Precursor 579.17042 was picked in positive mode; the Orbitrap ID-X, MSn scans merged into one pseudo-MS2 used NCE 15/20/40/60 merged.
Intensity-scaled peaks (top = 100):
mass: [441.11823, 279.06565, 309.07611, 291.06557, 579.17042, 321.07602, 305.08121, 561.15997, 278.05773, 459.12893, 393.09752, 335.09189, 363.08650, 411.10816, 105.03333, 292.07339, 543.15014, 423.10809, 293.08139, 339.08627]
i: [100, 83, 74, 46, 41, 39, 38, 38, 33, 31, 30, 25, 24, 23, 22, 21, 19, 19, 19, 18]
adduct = [M+H]+
neutral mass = 578.1636
fragments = 561.15997 C27H29O13+, 441.11823 C23H21O9+, 321.07602 C19H13O5+, 309.07611 C18H13O5+, 305.08121 C19H13O4+, 291.06557 C18H11O4+, 279.06565 C17H11O4+, 278.05773 C17H10O4+
neutral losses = H2O (water) to 561.15997
formula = C27H30O14
class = Flavonoids / Flavonoid glycosides
groups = phenol, alcohol, benzene ring
smiles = O=c1cc(-c2ccccc2)oc2c(C3OC(CO)C(O)C(O)C3O)c(O)c(C3OC(CO)C(O)C(O)C3O)c(O)c12
name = chrisin-6,8-C-glycoside
reported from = Passiflora quadrangularis, Lychnophora ericoides
